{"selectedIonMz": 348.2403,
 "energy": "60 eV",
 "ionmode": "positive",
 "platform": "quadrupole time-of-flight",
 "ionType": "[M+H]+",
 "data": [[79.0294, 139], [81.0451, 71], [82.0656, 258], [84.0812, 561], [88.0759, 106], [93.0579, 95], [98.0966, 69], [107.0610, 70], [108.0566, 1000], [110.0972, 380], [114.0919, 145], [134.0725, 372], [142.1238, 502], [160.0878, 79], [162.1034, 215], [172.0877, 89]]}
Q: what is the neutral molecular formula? C18H29N5O2
What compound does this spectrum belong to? N-[1-(2-methoxyethyl)piperidin-3-yl]-1-(pyrazin-2-yl)piperidine-4-carboxamide
What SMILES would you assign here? COCCN1CCCC(NC(=O)C2CCN(c3cnccn3)CC2)C1
